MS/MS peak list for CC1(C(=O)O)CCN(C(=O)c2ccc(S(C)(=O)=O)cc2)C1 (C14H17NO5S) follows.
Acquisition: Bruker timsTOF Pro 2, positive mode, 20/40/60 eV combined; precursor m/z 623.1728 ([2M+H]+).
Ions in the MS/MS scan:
big peaks at m/z 312.0911 / 183.0121.
mid-size peaks at m/z 266.0855.
